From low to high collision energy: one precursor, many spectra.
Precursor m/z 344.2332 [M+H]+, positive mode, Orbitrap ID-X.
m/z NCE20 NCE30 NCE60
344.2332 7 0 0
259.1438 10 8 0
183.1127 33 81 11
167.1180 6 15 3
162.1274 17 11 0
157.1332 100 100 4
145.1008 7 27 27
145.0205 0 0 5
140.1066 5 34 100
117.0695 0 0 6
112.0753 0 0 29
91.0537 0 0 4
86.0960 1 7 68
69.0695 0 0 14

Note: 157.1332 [C8H17N2O+] is the top peak at low CE, replaced by 140.1066 [C8H14NO+] once the energy is high.
Question: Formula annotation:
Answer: C20H29N3O2
Question: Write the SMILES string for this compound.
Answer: O=C(NCCC(=O)N1CCCCC1)NCC1CCCc2ccccc21
Question: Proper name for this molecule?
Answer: 1-[3-oxo-3-(piperidin-1-yl)propyl]-3-[(1,2,3,4-tetrahydronaphthalen-1-yl)methyl]urea
